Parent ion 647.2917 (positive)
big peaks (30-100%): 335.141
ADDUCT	[2M+Na]+
FORMULA	C15H24N2O3S
RDBE	5
INSTRUMENT	Bruker timsTOF Pro 2
COLLISION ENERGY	20/40/60 eV combined
CCS	258.4
